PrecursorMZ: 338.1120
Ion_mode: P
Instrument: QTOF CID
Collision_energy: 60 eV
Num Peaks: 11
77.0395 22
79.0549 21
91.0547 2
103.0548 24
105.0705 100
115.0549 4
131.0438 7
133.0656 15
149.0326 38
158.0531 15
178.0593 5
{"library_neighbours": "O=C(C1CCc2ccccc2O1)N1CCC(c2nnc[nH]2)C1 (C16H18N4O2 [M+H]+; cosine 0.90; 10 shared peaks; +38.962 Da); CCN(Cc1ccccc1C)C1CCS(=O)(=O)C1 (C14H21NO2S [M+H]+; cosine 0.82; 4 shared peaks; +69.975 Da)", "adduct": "[M+H]+", "candidate_formulas": "C16H14F3N3O2 (+2.7 ppm), C18H15N3O4 (-4.5 ppm), C14H19N5OS2 (+4.8 ppm), C11H17F2N5O3S (+8.0 ppm); 73 CHNOPSFCl formulas within 10 ppm", "formula": "C16H14F3N3O2", "name": "N-{[5-(trifluoromethyl)pyrimidin-2-yl]methyl}-3,4-dihydro-2H-1-benzopyran-3-carboxamide", "smiles": "O=C(NCc1ncc(C(F)(F)F)cn1)C1COc2ccccc2C1"}
